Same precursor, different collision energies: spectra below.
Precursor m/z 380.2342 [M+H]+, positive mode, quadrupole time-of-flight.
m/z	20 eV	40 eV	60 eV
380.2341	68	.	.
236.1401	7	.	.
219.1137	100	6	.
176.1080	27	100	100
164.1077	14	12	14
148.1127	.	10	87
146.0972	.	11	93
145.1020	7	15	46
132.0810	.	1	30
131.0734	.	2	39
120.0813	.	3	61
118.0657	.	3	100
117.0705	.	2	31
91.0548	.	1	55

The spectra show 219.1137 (C12H15N2O2+) as the strongest signal at low energy, with 118.0657 (C8H8N+) taking its place at high energy.
1. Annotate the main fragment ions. 219.1137 C12H15N2O2+; 176.1080 C11H14NO+; 164.1077 C10H14NO+; 148.1127 C10H14N+; 146.0972 C10H12N+; 145.1020 C11H13+; 132.0810 C9H10N+; 131.0734 C9H9N+
2. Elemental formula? C23H29N3O2
3. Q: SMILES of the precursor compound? CC1(C)CC(NC(=O)NCc2ccccc2N2CCOCC2)c2ccccc21
